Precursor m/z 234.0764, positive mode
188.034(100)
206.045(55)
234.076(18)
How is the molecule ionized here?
[M+H]+
Formula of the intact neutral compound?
C12H11NO4
Which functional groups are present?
ester, lactam, ketone, benzene ring
Annotation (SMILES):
CCOC(=O)C1C(=O)C(=O)Nc2ccccc21
Which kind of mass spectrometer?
Orbitrap ID-X
Which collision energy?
NCE 15%
